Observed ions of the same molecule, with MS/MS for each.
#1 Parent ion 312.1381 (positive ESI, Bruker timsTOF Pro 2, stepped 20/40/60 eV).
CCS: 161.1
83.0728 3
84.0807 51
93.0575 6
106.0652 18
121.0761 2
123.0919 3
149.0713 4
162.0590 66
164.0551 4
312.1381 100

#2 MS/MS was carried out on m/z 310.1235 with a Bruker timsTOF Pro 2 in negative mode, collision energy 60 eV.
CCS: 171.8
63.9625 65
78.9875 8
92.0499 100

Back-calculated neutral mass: 311.1308 from 312.1381 as [M+H]+, 311.1308 from 310.1235 as [M-H]-.
What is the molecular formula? C14H21N3O3S
Peak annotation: from the [M+H]+ precursor, 162.0590 C6H12NO2S+, 149.0713 C8H9N2O+, 106.0652 C7H8N+, 93.0575 C6H7N+, 84.0807 C5H10N+
Proposed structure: CS(=O)(=O)N1CCCCC1C(=O)NCCc1cccnc1
